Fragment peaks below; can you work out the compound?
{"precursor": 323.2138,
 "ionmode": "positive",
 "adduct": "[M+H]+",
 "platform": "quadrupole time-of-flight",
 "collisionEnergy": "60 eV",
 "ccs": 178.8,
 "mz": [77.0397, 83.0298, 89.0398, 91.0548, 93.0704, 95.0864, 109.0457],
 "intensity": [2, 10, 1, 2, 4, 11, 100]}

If [M+H]+ is correct, the neutral compound is 323.2138 - 1.0073 = 322.2065 Da.
18 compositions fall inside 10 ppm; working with C18H27FN2O2 (+2.7 ppm; RDBE 6).
Annotated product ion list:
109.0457 C7H6F+, loss of C11H22N2O2; fluorobenzyl
95.0864 C7H11+, loss of C11H17FN2O2
93.0704 C7H9+, loss of C11H19FN2O2
Substructures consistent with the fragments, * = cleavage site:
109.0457 *Cc1cccc(F)c1
95.0864 *CC1CCC(*)CC1
Formula C18H27FN2O2 - structure CC(CCc1cccc(F)c1)NC(=O)NC1CCC(CO)CC1.
Stereochemistry: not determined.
